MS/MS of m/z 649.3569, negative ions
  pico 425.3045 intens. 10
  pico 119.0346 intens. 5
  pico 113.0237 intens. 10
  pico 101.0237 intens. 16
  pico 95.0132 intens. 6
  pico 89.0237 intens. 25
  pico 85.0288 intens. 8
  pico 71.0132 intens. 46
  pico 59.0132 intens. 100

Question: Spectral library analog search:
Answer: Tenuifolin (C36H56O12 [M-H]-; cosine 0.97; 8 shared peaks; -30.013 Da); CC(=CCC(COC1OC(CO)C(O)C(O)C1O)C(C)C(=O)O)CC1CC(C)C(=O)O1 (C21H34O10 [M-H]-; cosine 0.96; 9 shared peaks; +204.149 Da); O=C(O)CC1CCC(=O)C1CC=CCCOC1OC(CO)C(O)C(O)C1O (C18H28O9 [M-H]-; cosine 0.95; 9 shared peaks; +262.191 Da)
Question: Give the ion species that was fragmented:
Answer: [M-H]-
Question: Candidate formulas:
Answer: C37H48F2N4O4 (-0.3 ppm), C29H52F6N4O3S (-3.5 ppm), C33H59ClO8S (+3.5 ppm), C35H54O11 (-3.7 ppm), C39H55ClN2O2S (-4.8 ppm); 233 CHNOPSFCl formulas within 5 ppm
Question: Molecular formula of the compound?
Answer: C35H54O11
Question: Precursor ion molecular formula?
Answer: C35H53O11-
Question: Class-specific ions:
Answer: 113.0237 = hexuronic-acid or hexose ring fragment; 59.0132 = acetate or sugar cross-ring ion
Question: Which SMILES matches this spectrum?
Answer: CC1(C)CCC2(C(=O)O)CCC3=C(CCC4C3(C)CCC3C4(C)CC(O)C(OC4OC(CO)C(O)C(O)C4O)C3(C)C(=O)O)C2C1
Question: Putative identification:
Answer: Fallaxsaponin A
Question: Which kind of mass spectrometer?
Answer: Orbitrap ID-X
Question: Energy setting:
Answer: 60% (normalized)
